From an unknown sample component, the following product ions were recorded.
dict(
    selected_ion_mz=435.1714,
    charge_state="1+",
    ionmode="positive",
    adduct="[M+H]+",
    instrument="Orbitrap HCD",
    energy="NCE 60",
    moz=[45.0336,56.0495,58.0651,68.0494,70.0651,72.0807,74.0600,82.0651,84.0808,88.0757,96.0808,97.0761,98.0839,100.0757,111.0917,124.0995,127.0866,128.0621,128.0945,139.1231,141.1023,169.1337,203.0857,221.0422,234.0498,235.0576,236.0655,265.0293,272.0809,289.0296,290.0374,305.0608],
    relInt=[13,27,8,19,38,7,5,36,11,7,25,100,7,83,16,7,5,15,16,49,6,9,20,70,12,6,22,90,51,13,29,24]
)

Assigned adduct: [M+H]+. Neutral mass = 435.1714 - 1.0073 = 434.1641 Da.
Note: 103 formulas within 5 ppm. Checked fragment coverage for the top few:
C17H24F6N2O4 +0.2 ppm, 90%
C23H25F3N2OS +0.4 ppm, 100%
C15H21F3N8O4 +0.8 ppm, 91%
C21H22N8OS +0.9 ppm, 100%
The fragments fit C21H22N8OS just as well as C23H25F3N2OS, but the true formula is C23H25F3N2OS (+0.4 ppm, RDBE 11).
Interpretation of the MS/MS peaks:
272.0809 C17H11F3+, loss of C6H15N2OS
265.0293 C14H8F3S+, loss of C9H18N2O
221.0422 C15H9S+, loss of C8H17F3N2O
139.1231 C8H15N2+, loss of C15H11F3OS
100.0757 C5H10NO+, loss of C18H16F3NS
97.0761 C5H9N2+, loss of C18H17F3OS
70.0651 C4H8N+, loss of C19H18F3NOS
Substructures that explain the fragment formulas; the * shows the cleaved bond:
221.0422 *CC=C1c2ccccc2Sc2ccc(*)cc21
139.1231 *CCN1CCN(CC*)CC1
Record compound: Flupenthixol [C23H25F3N2OS] OCCN1CCN(CCC=C2c3ccccc3Sc3ccc(C(F)(F)F)cc32)CC1
